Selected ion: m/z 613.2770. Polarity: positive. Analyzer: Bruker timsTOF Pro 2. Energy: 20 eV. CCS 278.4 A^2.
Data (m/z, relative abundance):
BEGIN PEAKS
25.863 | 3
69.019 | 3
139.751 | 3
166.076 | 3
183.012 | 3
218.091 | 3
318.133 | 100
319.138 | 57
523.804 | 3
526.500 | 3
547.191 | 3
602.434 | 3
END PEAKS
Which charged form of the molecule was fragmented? [2M+Na]+. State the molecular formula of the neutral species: C16H17N5O. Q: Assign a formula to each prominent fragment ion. 318.133 C16H17N5NaO+. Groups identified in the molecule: methoxy; benzene ring; pyrrolidine. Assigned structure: N1(c2ccc3nncn3n2)CCCC1c1ccc(OC)cc1.
